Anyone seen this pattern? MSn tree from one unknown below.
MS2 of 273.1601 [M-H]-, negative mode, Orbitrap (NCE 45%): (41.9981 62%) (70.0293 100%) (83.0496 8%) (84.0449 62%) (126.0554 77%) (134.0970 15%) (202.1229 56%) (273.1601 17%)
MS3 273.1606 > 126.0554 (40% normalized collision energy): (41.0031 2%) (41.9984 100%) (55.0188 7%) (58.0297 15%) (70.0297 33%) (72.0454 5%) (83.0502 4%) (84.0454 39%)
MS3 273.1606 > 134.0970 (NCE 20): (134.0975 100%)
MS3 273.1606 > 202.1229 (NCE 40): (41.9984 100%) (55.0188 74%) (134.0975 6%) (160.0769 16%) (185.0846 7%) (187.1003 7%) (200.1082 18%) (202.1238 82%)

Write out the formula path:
C16H21N2O2- -(C10H13N)-> C6H8NO2-
C16H21N2O2- -(C7H9NO2)-> C9H12N-
C16H21N2O2- -(C3H5NO)-> C13H16NO-
Predicted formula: C16H22N2O2. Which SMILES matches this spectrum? CCc1cc(NC(=O)C2(C)CCC(=O)NC2)ccc1C.
